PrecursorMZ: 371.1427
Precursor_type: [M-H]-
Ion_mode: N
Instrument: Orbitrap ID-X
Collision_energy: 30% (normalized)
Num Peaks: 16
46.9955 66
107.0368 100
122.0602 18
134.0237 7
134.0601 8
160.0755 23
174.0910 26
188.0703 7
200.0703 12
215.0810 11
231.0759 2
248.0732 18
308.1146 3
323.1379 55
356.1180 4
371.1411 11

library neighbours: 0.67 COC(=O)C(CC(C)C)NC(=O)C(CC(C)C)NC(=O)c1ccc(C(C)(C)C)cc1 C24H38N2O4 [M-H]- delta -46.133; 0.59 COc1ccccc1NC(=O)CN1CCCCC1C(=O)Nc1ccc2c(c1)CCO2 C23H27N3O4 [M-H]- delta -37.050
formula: C20H24N2O3S
fragments: 323.1379 C19H19N2O3-, 174.0910 C11H12NO-, 160.0755 C10H10NO-, 107.0368 C6H5NO-, 46.9955 CH3S-
neutral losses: CH4S (methanethiol) to 323.1379
smiles: COc1ccc(NC(=O)C(CCSC)NC(=O)c2ccc(C)cc2)cc1
